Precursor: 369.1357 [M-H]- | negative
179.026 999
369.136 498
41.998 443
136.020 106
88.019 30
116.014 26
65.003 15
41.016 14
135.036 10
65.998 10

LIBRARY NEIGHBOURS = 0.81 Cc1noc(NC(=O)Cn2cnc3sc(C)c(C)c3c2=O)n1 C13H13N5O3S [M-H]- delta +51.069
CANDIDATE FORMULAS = C13H24ClFN4O5 (+2.8 ppm), C19H19FN4O3 (-3.1 ppm), C18H27Cl2F3 (-3.3 ppm), C11H21ClF2N8O2 (-3.9 ppm), C21H23ClN2O2 (-4.9 ppm); 47 CHNOPSFCl formulas within 5 ppm
FORMULA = C19H19FN4O3
FRAGMENTS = 179.026 C8H4FN2O2-, 41.998 CNO-
DIAGNOSTIC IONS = 41.998 = cyanate
GROUPS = amide; benzene ring; piperidine; pyrimidine; aryl fluoride
SMILES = c12ccc(F)cc1c(=O)n(C1CCN(C(=O)c3cccn3C)CC1)c(=O)[nH]2
INSTRUMENT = Orbitrap ID-X, MSn scans merged into one pseudo-MS2
COLLISION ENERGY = merged NCE 20/40/45/60
